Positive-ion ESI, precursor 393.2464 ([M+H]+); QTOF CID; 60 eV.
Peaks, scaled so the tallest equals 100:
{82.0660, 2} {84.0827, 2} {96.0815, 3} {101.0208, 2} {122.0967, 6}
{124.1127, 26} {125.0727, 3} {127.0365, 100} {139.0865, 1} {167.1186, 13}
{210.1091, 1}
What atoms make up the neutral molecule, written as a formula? C21H30F2N4O. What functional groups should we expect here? tertiary amine; urea; benzene ring; piperidine; aryl fluoride. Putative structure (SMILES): C1CC1N1CCC(NC(=O)NC2CCN(Cc3ccc(F)c(F)c3)CC2)CC1.
